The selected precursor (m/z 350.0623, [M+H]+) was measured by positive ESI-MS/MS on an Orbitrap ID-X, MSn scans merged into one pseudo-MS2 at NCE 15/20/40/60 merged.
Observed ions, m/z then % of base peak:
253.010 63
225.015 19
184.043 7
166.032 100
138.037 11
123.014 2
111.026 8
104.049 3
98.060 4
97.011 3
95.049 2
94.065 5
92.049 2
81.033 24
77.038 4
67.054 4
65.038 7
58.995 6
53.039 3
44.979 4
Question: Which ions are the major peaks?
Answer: 253.010 C10H9N2O2S2+; 225.015 C9H9N2OS2+; 98.060 C5H8NO+; 94.065 C6H8N+; 81.033 C5H5O+; 65.038 C5H5+; 58.995 C2H3S+; 44.979 CHS+
Question: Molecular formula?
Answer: C15H15N3O3S2
Question: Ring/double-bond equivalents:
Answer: 10
Question: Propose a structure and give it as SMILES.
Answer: Cc1sc2nc(SCC(=O)NCc3ccco3)[nH]c(=O)c2c1C
